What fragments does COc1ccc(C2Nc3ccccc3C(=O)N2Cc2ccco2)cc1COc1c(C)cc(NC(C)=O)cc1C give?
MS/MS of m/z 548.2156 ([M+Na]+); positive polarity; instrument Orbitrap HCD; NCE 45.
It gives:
strong (>30%): 81.0333 [C5H5O+] 341.1267 [C20H18N2NaO2+] 369.1220 [C21H18N2NaO3+] 370.1296
